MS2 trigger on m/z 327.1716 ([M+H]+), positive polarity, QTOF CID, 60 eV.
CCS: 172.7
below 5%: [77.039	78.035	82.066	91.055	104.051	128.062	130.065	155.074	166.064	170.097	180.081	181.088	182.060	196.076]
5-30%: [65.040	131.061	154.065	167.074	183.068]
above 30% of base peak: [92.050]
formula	C19H22N2O3
smiles	O=C(O)C1CCN(Cc2ccccc2OCc2cccnc2)CC1
